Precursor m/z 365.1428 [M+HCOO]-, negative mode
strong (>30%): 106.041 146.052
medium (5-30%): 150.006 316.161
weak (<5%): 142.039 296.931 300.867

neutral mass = 320.1449
formula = C16H18F2N4O
precursor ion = C17H19F2N4O3-
groups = urea, benzene ring, pyrazole
smiles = CC1(NC(=O)Nc2ccn(CC(F)F)n2)Cc2ccccc2C1
instrument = Bruker timsTOF Pro 2
collision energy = 40 eV
ccs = 192.5
